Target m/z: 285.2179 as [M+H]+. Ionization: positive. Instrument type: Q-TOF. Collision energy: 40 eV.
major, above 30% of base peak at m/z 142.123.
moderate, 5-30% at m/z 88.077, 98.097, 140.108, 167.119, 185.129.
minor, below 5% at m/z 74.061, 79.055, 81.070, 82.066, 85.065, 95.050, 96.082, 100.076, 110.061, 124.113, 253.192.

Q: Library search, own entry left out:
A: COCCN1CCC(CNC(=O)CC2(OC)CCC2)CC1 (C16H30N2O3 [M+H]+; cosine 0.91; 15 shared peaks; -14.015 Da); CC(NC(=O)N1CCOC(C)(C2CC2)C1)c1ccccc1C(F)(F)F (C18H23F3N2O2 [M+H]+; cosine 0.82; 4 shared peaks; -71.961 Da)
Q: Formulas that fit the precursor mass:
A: C15H28N2O3 (+2.2 ppm), C13H25FN6 (-6.5 ppm), C15H28F4 (-7.4 ppm), C8H25FN8O2 (+7.6 ppm)
Q: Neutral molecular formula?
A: C15H28N2O3
Q: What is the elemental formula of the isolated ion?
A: C15H29N2O3+
Q: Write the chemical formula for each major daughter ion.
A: 253.192 C14H25N2O2+, 185.129 C9H17N2O2+, 167.119 C9H15N2O+, 142.123 C8H16NO+, 140.108 C8H14NO+, 98.097 C6H12N+, 88.077 C4H10NO+
Q: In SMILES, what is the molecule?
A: COC1(CC(=O)NCC2CCN(CCO)CC2)CCC1
